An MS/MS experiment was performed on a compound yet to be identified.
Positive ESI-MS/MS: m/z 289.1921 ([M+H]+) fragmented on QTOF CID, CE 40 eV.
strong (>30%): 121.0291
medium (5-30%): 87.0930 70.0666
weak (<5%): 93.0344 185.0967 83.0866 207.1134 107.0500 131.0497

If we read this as [M+H]+, the neutral should be 289.1921 - 1.0073 = 288.1848 Da.
Neutral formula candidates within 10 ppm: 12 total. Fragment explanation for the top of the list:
C14H25FN2O3 -0.3 ppm, 99%
C10H24N8S +1.2 ppm, 100%
C17H24N2O2 +3.6 ppm, 100%
C12H25ClN6 +6.6 ppm, 100%
Same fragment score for C17H24N2O2 and C10H24N8S; reported formula C17H24N2O2 (error +3.6 ppm, RDBE 7).
Subformula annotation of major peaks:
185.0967 C13H13O+, loss of C4H12N2O
121.0291 C7H5O2+, loss of C10H20N2
93.0344 C6H5O+, loss of C11H20N2O
87.0930 C4H11N2+, loss of C13H14O2
70.0666 C4H8N+, loss of C13H17NO2; pyrrolinium (proline/pyrrolidine immonium)
The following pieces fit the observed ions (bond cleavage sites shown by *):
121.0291 *Oc1ccccc1C(*)=O
93.0344 *Oc1ccccc1*
87.0930 *N1CCC(N)C1
Solution: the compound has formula C17H24N2O2 and SMILES NC1CCN(C(=O)c2ccccc2OC2CCCCC2)C1.
